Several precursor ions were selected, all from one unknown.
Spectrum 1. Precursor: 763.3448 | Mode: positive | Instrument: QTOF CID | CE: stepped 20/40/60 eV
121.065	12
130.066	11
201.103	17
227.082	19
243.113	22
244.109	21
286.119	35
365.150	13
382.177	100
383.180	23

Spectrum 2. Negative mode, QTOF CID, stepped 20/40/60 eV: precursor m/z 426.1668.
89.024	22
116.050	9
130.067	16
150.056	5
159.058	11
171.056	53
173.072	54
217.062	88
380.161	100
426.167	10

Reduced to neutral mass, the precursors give 381.1688 from 763.3448 as [2M+H]+, 381.1686 from 426.1668 as [M+HCOO]-.
FORMULA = C21H23N3O4
FRAGMENTS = from the [M+HCOO]- precursor, 380.161 C21H22N3O4-, 173.072 C10H9N2O-, 171.056 C10H7N2O-, 159.058 C9H7N2O-, 130.067 C9H8N-
SMILES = n1(CC(=O)N2CCOCC2c2ccc(CC)o2)cc(C(N)=O)c2ccccc21
